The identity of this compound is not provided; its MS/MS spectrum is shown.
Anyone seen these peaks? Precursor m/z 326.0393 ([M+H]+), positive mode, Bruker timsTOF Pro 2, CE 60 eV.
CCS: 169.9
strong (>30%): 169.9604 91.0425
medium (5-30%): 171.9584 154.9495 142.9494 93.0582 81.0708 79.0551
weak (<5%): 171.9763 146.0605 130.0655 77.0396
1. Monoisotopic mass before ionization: 325.0314
2. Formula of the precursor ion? C14H17BrNO3+
3. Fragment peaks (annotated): 169.9604 C6H5BrN+, 91.0425 C6H5N+, 81.0708 C6H9+
4. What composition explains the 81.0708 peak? C6H9+
5. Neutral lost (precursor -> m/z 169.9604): C8H12O3
6. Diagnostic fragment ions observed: 77.0396 = phenyl
7. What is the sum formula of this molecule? C14H16BrNO3
8. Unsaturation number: 7
9. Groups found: carboxylic acid; amide; benzene ring; aryl bromide
10. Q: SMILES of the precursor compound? O=C(O)C1CCCCC1C(=O)Nc1ccc(Br)cc1
